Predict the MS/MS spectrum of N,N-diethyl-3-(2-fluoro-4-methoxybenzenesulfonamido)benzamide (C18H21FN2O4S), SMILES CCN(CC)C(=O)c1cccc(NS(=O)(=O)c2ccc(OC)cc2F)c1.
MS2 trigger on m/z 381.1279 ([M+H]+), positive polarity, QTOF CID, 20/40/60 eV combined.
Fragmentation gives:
91.0422|0.05 [C6H5N+],119.0370|0.12 [C7H5NO+],120.0444|0.05 [C7H6NO+],173.0075|0.09 [C7H6FO2S+],189.0024|0.06 [C7H6FO3S+],192.1265|0.26,308.0399|0.24 [C14H11FNO4S+],381.1299|1.00 [C18H22FN2O4S+]
CCS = 187.2
